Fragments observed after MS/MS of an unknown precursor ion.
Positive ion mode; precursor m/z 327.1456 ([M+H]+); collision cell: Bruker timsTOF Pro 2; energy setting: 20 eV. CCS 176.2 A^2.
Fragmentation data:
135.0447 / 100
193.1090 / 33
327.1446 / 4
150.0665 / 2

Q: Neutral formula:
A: C17H18N4O3
Q: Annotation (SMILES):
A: Cc1ccc(C(=O)N2CCN(C(=O)c3cnccn3)CC2)c(O)c1
Q: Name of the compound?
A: 5-methyl-2-[4-(pyrazine-2-carbonyl)piperazine-1-carbonyl]phenol
